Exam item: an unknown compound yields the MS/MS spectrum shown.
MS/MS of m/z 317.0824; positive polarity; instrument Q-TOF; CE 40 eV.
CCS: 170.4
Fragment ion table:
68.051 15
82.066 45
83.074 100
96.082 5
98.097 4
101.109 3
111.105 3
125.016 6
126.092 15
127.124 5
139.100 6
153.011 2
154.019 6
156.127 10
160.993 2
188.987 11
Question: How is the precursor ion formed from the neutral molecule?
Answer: [M+H]+
Question: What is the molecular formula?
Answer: C14H18Cl2N2O2
Question: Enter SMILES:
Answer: c1cc(Cl)cc(Cl)c1OC(C)C(=O)N1CCC(CN)C1
